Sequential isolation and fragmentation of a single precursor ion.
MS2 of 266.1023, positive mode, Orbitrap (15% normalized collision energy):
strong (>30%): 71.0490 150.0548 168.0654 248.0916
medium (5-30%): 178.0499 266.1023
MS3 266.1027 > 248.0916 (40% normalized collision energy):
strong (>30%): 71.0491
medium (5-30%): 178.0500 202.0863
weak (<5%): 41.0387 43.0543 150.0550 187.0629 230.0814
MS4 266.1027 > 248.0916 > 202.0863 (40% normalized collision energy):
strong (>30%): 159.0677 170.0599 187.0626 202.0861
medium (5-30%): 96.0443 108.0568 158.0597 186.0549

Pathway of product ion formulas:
C13H16NO5+ -(H2O)-> C13H14NO4+ -(CH2O2)-> C12H12NO2+
Question: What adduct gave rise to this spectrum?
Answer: [M+H]+
Question: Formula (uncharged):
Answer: C13H15NO5
Question: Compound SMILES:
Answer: COc1ccc(NC(=O)C2CCCO2)c(C(=O)O)c1
Question: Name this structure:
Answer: 5-methoxy-2-[(2S)-oxolane-2-amido]benzoic acid
